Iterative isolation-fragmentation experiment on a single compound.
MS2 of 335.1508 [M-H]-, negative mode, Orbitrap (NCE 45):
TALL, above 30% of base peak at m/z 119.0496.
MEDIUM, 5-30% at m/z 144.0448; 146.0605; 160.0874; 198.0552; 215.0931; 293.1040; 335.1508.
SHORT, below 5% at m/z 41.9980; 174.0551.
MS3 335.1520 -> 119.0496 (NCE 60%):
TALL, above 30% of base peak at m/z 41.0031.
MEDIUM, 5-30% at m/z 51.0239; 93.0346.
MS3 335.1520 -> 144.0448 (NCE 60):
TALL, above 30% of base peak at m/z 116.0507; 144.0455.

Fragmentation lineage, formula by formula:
C19H19N4O2- -(C11H12N4O)-> C8H7O-
C19H19N4O2- -(C10H13N3O)-> C9H6NO-
Question: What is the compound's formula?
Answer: C19H20N4O2
Question: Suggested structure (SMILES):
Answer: c1(C(=O)N2CCc3ccc(O)cc3C2)cnc2c(cnn2C(C)C)c1
